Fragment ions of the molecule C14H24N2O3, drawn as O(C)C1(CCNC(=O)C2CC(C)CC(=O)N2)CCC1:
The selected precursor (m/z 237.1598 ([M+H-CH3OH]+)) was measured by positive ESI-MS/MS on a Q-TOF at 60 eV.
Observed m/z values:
65.040 [5] = C5H5+
69.034 [100] = C4H5O+
70.065 [9] = C4H8N+
77.040 [55] = C6H5+
79.055 [76] = C6H7+
81.071 [15] = C6H9+
112.075 [7] = C6H10NO+
CCS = 169.8
